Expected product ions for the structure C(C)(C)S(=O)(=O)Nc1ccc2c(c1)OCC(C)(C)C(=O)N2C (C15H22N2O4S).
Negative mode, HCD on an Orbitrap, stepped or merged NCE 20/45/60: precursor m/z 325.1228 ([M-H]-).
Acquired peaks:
- +++ > 30 %: 147.0192,162.0427 [C8H6N2O2-],325.1229 [C15H21N2O4S-]
- ++ 5–30 %: 148.0270,163.0505 [C8H7N2O2-],218.1053 [C12H14N2O2-],254.0360 [C10H10N2O4S-],269.0596 [C11H13N2O4S-]
- + ≤ 5 %: 177.0661 [C9H9N2O2-],219.1133 [C12H15N2O2-],226.0045 [C8H6N2O4S-],239.0487 [C10H11N2O3S-]
